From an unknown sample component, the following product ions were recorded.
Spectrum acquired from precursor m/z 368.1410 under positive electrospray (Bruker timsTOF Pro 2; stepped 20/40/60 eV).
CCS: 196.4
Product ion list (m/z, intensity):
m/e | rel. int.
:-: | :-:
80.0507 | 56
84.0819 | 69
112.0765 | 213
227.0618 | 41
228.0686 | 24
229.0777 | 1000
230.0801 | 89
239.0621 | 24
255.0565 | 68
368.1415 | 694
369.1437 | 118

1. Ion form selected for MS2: [M+H]+
2. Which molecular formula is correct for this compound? C20H18FN3O3
3. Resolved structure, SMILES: O=C1CCCCC(C(=O)Nc2ccc3nc(-c4ccc(F)cc4)oc3c2)N1
4. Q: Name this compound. N-[2-(4-fluorophenyl)-1,3-benzoxazol-6-yl]-7-oxoazepane-2-carboxamide
